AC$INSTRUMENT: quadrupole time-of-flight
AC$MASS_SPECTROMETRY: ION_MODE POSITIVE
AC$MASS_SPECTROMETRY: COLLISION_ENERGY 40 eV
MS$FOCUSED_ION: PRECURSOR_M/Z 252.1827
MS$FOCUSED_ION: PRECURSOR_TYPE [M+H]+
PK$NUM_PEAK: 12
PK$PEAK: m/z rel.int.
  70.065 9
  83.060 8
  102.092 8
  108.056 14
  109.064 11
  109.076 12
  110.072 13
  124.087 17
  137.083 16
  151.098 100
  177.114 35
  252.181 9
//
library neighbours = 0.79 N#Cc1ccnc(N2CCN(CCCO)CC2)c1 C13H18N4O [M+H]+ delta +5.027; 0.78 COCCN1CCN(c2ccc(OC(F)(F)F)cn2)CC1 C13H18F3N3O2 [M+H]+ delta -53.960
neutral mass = 251.1746
formula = C12H21N5O
fragments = 177.114 C9H13N4+, 151.098 C7H11N4+, 137.083 C6H9N4+, 110.072 C5H8N3+, 108.056 C5H6N3+
smiles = n1c(C)cc(N2CCN(CCOC)CC2)nc1N
